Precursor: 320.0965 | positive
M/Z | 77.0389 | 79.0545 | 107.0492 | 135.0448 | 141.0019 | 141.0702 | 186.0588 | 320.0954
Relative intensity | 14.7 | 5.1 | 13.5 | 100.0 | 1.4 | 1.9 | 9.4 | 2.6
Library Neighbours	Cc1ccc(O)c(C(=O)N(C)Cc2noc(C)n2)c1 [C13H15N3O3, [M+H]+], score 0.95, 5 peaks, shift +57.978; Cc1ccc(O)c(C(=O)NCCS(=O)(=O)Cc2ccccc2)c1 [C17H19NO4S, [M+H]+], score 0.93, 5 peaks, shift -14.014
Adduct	[M+H]+
Neutral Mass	319.0878
Formula	C16H17NO4S
Precursor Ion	C16H18NO4S+
Groups	amide, sulfone, phenol, benzene ring
Smiles	Cc1ccc(C(=O)NCCS(=O)(=O)c2ccccc2)c(O)c1
Instrument	Bruker timsTOF Pro 2
Collision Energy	20/40/60 eV combined
Ccs	172.6
